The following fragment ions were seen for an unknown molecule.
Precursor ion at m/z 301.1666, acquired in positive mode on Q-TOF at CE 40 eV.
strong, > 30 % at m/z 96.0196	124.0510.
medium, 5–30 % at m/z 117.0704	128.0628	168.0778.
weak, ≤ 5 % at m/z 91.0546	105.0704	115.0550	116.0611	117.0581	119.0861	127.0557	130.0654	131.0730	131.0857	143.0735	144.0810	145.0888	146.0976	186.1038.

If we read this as [M+H]+, the neutral should be 301.1666 - 1.0073 = 300.1593 Da.
25 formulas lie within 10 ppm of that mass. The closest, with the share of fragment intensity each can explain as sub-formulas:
C13H21FN4O3 -1.5 ppm, 92%
C16H20N4O2 +2.3 ppm, 99%
C9H17FN10O +7.5 ppm, 95%
m/z 168.0778 cannot arise from C9H17FN10O, but from C16H20N4O2 it is readily C7H10N3O2+.
Taking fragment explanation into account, C16H20N4O2 ranks highest (+2.3 ppm; RDBE 9).
Fragments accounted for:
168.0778 C7H10N3O2+, loss of C9H11N
128.0628 C10H8+, loss of C6H13N4O2
124.0510 C5H6N3O+, loss of C11H15NO
117.0704 C9H9+, loss of C7H12N4O2
96.0196 C3H2N3O+, loss of C13H19NO
Rough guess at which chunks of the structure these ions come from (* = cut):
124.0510 *C(=O)c1cnn(CC)n1
117.0704 *CC(*)c1ccccc1C
96.0196 *C(=O)c1cnn(*)n1
Annotation: CCn1ncc(C(=O)N2CCOC(c3ccccc3C)C2)n1, C16H20N4O2
